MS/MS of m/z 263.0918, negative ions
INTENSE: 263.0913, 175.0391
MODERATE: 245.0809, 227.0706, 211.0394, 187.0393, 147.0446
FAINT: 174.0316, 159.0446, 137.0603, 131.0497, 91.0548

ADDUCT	[M-H]-
FORMULA	C14H16O5
CLASS	Phenylpropanoids and polyketides / Coumarins and derivatives
NP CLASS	Shikimates and Phenylpropanoids / Coumarins
SMILES	CC(C)(O)C(O)Cc1cc2ccc(=O)oc2cc1O
NAME	(+)-Peusedanol
INSTRUMENT	Orbitrap ID-X
COLLISION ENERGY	NCE 20/45/60 merged
